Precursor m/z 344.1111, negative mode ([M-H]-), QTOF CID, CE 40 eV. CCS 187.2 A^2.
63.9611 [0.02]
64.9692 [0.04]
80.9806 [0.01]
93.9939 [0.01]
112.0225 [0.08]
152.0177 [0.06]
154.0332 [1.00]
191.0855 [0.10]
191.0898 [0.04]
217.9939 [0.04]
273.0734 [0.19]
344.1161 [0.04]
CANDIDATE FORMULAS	C14H23N3O3S2 (+0.8 ppm), C11H24FN3O4S2 (-2.5 ppm), C17H17ClFN5 (+7.9 ppm); 68 CHNOPSFCl formulas within 10 ppm
FORMULA	C14H23N3O3S2
SMILES	CCN1CCCC1CNS(=O)(=O)c1ccc(CNC(C)=O)s1
